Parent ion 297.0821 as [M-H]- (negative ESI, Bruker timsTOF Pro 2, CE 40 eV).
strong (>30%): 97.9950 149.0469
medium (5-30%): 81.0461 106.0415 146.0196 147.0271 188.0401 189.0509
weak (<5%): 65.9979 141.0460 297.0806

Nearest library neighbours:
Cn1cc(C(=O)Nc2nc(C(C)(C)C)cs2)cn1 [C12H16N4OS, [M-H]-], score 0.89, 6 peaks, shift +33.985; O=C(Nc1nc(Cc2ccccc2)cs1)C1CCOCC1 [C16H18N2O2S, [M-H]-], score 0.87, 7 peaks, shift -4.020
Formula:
C15H14N4OS
Which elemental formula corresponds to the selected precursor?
C15H13N4OS-
RDB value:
11
Resolved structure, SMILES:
Cn1cc(C(=O)Nc2nc(Cc3ccccc3)cs2)cn1
